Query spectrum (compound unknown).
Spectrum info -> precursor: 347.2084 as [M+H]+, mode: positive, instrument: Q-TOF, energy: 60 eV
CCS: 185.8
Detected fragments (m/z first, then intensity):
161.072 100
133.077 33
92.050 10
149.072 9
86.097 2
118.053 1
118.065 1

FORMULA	C18H26N4O3
NAME	N,4-dimethyl-2-[3-(3-methyl-2-oxo-2,3-dihydro-1H-1,3-benzodiazol-1-yl)propanamido]pentanamide
SMILES	CNC(=O)C(CC(C)C)NC(=O)CCn1c(=O)n(C)c2ccccc21
